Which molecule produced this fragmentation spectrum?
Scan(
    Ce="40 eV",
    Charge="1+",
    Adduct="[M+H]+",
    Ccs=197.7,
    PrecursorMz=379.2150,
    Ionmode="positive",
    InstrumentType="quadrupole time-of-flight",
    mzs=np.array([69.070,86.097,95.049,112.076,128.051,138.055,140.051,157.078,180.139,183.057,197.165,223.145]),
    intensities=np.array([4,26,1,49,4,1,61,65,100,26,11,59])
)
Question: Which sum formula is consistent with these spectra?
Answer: C19H27FN4O3
Question: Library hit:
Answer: 1-[(3-fluoro-4-methoxypyridin-2-yl)methyl]-3-[(1S,3R)-3-(piperidine-1-carbonyl)cyclopentyl]urea
Question: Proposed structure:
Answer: COc1ccnc(CNC(=O)NC2CCC(C(=O)N3CCCCC3)C2)c1F
